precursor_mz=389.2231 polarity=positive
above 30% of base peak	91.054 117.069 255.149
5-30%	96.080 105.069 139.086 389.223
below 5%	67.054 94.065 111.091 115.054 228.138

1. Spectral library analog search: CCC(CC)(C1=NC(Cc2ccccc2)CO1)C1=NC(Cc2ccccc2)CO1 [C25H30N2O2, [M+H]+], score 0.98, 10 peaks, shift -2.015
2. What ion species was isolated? [M+H]+
3. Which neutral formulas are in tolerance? C25H28N2O2 (+1.9 ppm), C17H32F4N2OS (-3.4 ppm), C17H32N4O4S (+3.6 ppm); 30 CHNOPSFCl formulas within 5 ppm
4. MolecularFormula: C25H28N2O2
5. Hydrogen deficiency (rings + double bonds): 13
6. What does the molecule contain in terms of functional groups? benzene ring
7. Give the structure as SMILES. c1ccc(CC2COC(C3(C4=NC(Cc5ccccc5)CO4)CCCC3)=N2)cc1
8. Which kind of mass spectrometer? Orbitrap ID-X
9. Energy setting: NCE 45%
